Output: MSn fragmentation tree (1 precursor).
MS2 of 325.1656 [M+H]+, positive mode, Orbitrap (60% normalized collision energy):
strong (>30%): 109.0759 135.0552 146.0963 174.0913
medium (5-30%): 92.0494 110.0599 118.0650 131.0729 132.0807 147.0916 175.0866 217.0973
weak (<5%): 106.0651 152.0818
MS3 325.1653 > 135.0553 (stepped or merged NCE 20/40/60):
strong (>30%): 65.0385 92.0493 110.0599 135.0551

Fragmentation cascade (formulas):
C18H21N4O2+ -(C11H14N2O)-> C7H7N2O+
Q: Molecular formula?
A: C18H20N4O2
Q: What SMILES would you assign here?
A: Cc1ccc(N2CC(NC(=O)Nc3cccc(C)n3)CC2=O)cc1
